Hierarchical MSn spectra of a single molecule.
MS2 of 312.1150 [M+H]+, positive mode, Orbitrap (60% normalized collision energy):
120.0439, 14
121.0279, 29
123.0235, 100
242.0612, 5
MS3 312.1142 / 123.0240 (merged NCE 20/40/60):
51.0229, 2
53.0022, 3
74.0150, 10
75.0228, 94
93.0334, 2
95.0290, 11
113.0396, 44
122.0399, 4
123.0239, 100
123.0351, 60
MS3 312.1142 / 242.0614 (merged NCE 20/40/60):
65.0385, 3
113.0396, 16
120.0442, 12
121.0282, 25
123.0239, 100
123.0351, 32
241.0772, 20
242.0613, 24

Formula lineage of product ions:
C17H15FN3O2+, minus C10H11N3O gives C7H4FO+
formula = C17H14FN3O2
smiles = CCc1nnc(-c2ccc(NC(=O)c3ccc(F)cc3)cc2)o1
